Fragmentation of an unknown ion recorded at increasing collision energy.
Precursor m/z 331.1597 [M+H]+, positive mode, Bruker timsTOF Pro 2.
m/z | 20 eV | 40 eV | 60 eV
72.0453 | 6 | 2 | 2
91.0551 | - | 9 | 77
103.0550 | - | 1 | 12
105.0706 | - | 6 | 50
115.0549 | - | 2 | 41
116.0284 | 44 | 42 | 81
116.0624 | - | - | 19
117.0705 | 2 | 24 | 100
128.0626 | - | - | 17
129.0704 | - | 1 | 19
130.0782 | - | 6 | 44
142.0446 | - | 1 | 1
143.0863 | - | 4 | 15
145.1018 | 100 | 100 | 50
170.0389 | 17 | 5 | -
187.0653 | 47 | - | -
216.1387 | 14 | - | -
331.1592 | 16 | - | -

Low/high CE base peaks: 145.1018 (C11H13+) / 117.0705 (C9H9+).
Which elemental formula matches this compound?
C17H22N4OS
Annotated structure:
Cc1nnc(SCCC(=O)NC2CCCCc3ccccc32)[nH]1
